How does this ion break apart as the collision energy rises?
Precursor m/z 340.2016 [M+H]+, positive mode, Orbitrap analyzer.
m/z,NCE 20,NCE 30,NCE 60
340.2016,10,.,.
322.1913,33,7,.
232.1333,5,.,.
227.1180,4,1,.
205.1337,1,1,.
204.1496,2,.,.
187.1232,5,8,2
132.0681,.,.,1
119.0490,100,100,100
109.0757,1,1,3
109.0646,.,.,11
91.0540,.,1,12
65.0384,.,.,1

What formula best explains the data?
C20H25N3O2
Is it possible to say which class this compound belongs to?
Anilides
Top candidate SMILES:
c1cc(C)ccc1C(=O)NCCCCCC(=O)Nc1ccccc1N
